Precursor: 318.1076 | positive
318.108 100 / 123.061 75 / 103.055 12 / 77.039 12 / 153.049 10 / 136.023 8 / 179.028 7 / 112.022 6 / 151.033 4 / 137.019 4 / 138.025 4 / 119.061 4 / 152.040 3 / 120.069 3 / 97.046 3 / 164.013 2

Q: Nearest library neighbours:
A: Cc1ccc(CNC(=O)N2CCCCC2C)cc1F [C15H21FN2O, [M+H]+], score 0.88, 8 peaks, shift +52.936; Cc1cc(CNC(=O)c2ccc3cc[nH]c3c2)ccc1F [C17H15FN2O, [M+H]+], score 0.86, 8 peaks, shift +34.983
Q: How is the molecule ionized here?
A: [M+H]+
Q: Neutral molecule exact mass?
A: 317.0998
Q: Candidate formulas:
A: C10H24ClN3O2S2 (+1.5 ppm), C16H16FN3OS (+1.6 ppm), C9H20ClN3O7 (+4.2 ppm), C13H20NO6P (-7.9 ppm); 51 CHNOPSFCl formulas within 10 ppm
Q: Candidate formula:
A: C16H16FN3OS
Q: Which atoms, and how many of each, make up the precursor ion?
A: C16H17FN3OS+
Q: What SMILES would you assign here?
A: Cc1ccc(CNC(=O)c2cc3c(C)nn(C)c3s2)cc1F
Q: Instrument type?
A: Bruker timsTOF Pro 2
Q: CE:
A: 20/40/60 eV combined
Q: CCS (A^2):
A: 184.3
